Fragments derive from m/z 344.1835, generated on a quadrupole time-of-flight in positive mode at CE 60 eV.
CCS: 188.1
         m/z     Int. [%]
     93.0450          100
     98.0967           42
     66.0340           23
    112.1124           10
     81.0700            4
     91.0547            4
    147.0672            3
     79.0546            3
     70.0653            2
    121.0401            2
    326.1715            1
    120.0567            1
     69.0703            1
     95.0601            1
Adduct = [M+H]+
Formula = C16H21N7O2
Smiles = Cc1cnc(C(=O)Nc2ncn(CC(=O)N3CCCCCC3)n2)cn1
